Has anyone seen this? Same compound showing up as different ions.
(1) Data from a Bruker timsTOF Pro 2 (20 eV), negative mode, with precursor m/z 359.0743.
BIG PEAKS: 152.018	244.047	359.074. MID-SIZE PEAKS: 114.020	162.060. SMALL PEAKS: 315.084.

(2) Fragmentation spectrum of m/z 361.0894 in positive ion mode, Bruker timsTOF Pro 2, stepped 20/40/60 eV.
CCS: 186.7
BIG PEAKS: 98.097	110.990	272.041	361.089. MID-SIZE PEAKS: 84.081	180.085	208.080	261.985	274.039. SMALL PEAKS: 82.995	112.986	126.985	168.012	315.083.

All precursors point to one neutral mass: 360.0816 from 359.0743 as [M-H]-, 360.0821 from 361.0894 as [M+H]+.
Neutral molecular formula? C14H20N2O5S2. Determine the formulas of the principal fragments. from the [M-H]- precursor, 315.084 C13H19N2O3S2-; 244.047 C10H14NO2S2-; 162.060 C6H12NO2S-; 152.018 C7H6NOS-; 114.020 C4H4NO3-. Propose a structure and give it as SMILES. CC1CCN(S(=O)(=O)c2ccc(C(=O)NC(C)C(=O)O)s2)CC1.
